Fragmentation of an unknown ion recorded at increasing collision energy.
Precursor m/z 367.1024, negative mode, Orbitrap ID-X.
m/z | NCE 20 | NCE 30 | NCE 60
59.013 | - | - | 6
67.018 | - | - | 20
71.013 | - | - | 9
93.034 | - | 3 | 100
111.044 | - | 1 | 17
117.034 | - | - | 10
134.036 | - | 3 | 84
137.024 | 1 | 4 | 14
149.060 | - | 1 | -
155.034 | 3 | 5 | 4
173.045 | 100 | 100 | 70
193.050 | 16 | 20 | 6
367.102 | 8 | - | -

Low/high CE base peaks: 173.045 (C7H9O5-) / 93.034 (C6H5O-).
- Precursor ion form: [M-H]-
- Key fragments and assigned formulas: 193.050 C10H9O4-, 173.045 C7H9O5-, 137.024 C7H5O3-, 134.036 C8H6O2-, 117.034 C8H5O-, 111.044 C6H7O2-, 93.034 C6H5O-, 67.018 C4H3O-
- Which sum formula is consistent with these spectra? C17H20O9
- Compound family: Organic oxygen compounds > Organooxygen compounds > Alcohols and polyols
- Natural-product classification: Shikimates and Phenylpropanoids / Phenylpropanoids (C6-C3)
- Compound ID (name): 4-Feruloylquinic acid
- Elucidated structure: COc1cc(C=CC(=O)OC2C(O)CC(O)(C(=O)O)CC2O)ccc1O
